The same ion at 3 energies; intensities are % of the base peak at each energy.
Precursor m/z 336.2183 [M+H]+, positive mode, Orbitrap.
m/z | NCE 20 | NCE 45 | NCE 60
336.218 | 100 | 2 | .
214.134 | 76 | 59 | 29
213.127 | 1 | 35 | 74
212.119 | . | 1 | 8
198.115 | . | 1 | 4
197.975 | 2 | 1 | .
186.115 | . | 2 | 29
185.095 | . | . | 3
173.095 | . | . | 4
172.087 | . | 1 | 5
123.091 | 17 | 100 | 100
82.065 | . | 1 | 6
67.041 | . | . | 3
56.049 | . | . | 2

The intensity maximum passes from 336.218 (C20H26N5+) at low energy to 123.091 (C7H11N2+) at high energy.
For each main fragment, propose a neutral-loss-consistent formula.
214.134 C13H16N3+; 213.127 C13H15N3+; 186.115 C12H14N2+; 123.091 C7H11N2+
What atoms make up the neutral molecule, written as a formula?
C20H25N5
Structure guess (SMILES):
Cc1cc(C(C)Nc2ccc(-c3cn4c(n3)CCCC4)cc2)nn1C
